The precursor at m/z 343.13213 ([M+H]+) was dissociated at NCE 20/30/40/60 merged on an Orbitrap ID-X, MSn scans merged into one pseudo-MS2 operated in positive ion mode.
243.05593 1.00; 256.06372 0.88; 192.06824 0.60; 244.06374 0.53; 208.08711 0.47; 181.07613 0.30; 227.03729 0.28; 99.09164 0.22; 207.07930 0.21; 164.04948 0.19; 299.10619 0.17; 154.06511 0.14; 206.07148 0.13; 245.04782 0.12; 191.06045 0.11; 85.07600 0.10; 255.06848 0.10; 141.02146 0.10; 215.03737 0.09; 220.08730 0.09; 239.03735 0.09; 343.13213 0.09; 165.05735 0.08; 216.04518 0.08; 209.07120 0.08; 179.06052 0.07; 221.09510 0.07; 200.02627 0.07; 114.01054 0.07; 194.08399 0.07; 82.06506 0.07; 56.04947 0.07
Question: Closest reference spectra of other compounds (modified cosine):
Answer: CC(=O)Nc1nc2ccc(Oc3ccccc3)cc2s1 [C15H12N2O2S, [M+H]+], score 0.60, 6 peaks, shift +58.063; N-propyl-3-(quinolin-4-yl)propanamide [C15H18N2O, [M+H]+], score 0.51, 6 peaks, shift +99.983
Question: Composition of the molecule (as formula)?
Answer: C18H19ClN4O
Question: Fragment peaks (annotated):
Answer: 256.06372 C14H11ClN3+, 244.06374 C13H11ClN3+, 227.03729 C13H8ClN2+, 208.08711 C13H10N3+, 192.06824 C13H8N2+, 181.07613 C12H9N2+, 164.04948 C12H6N+, 99.09164 C5H11N2+
Question: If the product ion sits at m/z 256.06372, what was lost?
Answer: C4H9NO
Question: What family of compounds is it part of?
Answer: Benzodiazepines / Dibenzodiazepines
Question: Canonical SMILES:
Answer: C[N+]1([O-])CCN(C2=Nc3cc(Cl)ccc3Nc3ccccc32)CC1
Question: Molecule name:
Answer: Clozapine N-oxide
